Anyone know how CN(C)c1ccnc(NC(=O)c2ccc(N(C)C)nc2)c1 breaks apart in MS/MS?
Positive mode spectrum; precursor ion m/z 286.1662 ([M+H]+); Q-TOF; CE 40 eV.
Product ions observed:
149.071 999
121.077 125
106.053 25
94.066 140
93.058 21
CCS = 171.0
